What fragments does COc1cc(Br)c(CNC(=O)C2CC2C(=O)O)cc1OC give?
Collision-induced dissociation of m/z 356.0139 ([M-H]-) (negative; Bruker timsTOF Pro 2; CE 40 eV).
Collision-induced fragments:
78.920|100.0
108.022|14.3
136.017|8.7
261.063|8.0
CCS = 173.0
